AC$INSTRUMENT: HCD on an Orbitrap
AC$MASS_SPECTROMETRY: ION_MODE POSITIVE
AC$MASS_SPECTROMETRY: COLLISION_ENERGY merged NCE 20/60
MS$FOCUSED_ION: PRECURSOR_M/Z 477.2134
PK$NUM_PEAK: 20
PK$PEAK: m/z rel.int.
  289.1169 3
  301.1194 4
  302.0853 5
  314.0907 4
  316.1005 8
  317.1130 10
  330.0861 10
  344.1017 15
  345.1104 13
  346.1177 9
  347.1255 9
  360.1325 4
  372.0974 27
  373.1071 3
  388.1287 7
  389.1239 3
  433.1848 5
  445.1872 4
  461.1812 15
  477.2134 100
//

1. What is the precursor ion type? [M+H]+
2. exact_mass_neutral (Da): 476.2060
3. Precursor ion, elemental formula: C26H29N4O5+
4. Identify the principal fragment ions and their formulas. 461.1812 C25H25N4O5+, 372.0974 C21H14N3O4+, 344.1017 C20H14N3O3+
5. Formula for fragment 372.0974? C21H14N3O4+
6. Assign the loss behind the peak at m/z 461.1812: CH4
7. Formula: C26H28N4O5
8. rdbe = 15
9. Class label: Organoheterocyclic compounds > Pyridines and derivatives > Phenylpyridines
10. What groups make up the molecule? amide; methoxy; benzene ring; pyridine; pyrazole
11. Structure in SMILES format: COCCCNC(=O)c1cc(-c2ccc(OC)c(OC)c2)nc2n[nH]c(-c3ccc(OC)cc3)c12
